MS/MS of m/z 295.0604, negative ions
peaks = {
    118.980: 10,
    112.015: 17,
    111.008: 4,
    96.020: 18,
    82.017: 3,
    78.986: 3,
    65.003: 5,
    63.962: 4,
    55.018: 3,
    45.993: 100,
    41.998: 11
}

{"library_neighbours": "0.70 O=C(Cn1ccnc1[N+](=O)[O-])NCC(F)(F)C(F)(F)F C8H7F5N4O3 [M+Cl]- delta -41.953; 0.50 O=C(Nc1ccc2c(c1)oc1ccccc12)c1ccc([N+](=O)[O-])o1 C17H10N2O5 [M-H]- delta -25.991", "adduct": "[M+Cl]-", "candidate_formulas": "C11H20Cl2F2 (-0.1 ppm), C12H12N4O3 (+0.2 ppm), C9H16ClF3N2O (+2.6 ppm), C9H13FN4O4 (-4.2 ppm); 11 CHNOPSFCl formulas within 5 ppm", "formula": "C12H12N4O3", "class": "Organic 1,3-dipolar compounds > Allyl-type 1,3-dipolar organic compounds > Organic nitro compounds", "groups": "amide, nitro, benzene ring, imidazole", "smiles": "O=C(Cn1ccnc1[N+](=O)[O-])NCc1ccccc1", "name": "Benznidazole", "instrument": "Orbitrap ID-X", "collision_energy": "NCE 60%"}
